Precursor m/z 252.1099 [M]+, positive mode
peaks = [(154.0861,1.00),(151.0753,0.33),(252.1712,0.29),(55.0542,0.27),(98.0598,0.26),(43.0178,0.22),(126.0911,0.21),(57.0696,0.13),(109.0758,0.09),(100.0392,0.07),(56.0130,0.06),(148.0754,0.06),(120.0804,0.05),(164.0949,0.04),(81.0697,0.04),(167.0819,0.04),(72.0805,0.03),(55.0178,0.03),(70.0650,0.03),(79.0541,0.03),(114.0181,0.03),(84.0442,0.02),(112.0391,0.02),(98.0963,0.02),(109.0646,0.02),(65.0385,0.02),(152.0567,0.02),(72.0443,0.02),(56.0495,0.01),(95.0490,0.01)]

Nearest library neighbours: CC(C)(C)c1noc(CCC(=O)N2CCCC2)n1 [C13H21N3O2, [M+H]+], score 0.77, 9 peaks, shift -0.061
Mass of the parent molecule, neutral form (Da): 252.1110
Formula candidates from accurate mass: C10H18F2N2OS (-1.4 ppm), C12H16N2O4 (-2.2 ppm), C13H17FN2S (+3.2 ppm), C12H22ClFS (-4.1 ppm); 6 CHNOPSFCl formulas within 5 ppm
MolecularFormula: C12H16N2O4
What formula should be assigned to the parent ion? C12H16N2O4+
Key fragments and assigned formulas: 164.0949 C9H12N2O+; 148.0754 C9H10NO+; 120.0804 C8H10N+; 100.0392 C4H6NO2+; 56.0130 C2H2NO+; 55.0178 C3H3O+; 43.0178 C2H3O+
List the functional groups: carboxylic acid, amide, alcohol, aniline nitrogen, benzene ring
Enter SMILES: CN(C)c1cccc(C(=O)NC(CO)C(=O)O)c1
Which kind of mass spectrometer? Orbitrap ID-X, MSn scans merged into one pseudo-MS2
CE: stepped or merged NCE 20/30/40/60
